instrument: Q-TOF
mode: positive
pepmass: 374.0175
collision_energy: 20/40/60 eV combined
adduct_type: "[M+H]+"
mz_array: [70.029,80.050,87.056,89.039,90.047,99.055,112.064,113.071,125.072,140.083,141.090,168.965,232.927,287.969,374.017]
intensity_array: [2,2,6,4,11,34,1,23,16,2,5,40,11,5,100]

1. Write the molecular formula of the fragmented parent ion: C13H17BrN3O3S+
2. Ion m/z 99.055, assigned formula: C4H7N2O+
3. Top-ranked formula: C13H16BrN3O3S
4. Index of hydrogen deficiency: 7
5. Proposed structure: Cc1cccc(S(=O)(=O)N2CC(N3CCNC3=O)C2)c1Br
6. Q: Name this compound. 1-[1-(2-bromo-3-methylbenzenesulfonyl)azetidin-3-yl]imidazolidin-2-one
